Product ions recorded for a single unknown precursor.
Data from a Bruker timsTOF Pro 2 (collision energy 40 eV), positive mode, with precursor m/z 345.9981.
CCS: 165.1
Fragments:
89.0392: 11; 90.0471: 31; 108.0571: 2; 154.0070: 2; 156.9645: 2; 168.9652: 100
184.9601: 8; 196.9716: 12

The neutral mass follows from [M+H]+ as 345.9981 - 1.0073 = 344.9908 Da.
Allowing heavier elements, C10H12BrN5O2S fits at +3.8 ppm (RDBE 7).
Fragment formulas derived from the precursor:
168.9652 C7H6Br+, loss of C3H7N5O2S
90.0471 C7H6+, loss of C3H7BrN5O2S
89.0392 C7H5+, loss of C3H8BrN5O2S
Observed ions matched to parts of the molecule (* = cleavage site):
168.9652 *c1ccc(C)cc1Br
90.0471 *c1ccc(C)cc1*
89.0392 *c1ccc(C)cc1*
Annotated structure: 2-bromo-4-methyl-N-[(2-methyl-2H-1,2,3,4-tetrazol-5-yl)methyl]benzene-1-sulfonamide (C10H12BrN5O2S), Cc1ccc(S(=O)(=O)NCc2nnn(C)n2)c(Br)c1
